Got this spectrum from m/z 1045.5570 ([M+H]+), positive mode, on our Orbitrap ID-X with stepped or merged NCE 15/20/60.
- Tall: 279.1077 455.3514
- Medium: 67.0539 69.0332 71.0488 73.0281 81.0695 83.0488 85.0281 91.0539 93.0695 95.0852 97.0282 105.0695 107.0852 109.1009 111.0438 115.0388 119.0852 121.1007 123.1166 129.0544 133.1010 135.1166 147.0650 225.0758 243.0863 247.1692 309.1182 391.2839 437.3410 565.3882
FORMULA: C52H84O21
SMILES: CC(C)=CC1CC(C)(O)C2C3CCC4C5(C)CCC(OC6OCC(O)C(OC7OC(CO)C(O)C(O)C7OC7OCC(O)C(O)C7O)C6OC6OC(C)C(O)C(O)C6O)C(C)(C)C5CCC4(C)C34COC2(C4)O1
NAME: Jujuboside B
MAIN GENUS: Ziziphus
